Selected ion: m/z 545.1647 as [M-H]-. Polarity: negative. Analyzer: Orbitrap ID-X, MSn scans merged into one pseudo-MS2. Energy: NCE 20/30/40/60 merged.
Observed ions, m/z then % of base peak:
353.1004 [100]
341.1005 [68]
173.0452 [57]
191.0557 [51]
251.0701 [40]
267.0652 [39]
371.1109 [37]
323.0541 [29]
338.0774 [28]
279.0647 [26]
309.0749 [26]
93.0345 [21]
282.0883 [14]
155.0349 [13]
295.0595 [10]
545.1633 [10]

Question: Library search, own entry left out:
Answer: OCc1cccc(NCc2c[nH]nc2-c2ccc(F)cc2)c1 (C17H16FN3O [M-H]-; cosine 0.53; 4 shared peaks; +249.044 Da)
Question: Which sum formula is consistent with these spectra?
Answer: C27H30O12
Question: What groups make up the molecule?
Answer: carboxylic acid; ester; phenol; alcohol; methoxy; benzene ring
Question: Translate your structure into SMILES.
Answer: COc1cc(C2Oc3c(OC)cc(C=CC(=O)OC4CC(O)(C(=O)O)CC(O)C4O)cc3C2CO)ccc1O
